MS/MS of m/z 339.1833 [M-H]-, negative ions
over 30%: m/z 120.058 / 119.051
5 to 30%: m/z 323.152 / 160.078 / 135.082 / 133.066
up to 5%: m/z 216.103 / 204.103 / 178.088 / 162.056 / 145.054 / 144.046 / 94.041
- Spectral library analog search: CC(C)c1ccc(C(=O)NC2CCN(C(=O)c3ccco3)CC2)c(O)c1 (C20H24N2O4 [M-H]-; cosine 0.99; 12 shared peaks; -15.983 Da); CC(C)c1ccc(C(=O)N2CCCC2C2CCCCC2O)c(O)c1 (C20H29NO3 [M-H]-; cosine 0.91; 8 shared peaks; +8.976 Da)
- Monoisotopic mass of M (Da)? 340.1899
- Possible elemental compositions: C19H24N4O2 (+1.9 ppm), C14H30FN2O4P (-6.3 ppm), C15H30ClFN2O3 (-6.8 ppm), C19H29FO2S (+9.8 ppm); 38 CHNOPSFCl formulas within 10 ppm
- Molecular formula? C19H24N4O2
- What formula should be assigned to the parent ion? C19H23N4O2-
- What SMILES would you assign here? CC(C)c1ccc(C(=O)NC2CCN(c3cccnn3)CC2)c(O)c1
- MS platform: Bruker timsTOF Pro 2
- Energy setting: 60 eV
- Collision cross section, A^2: 193.6
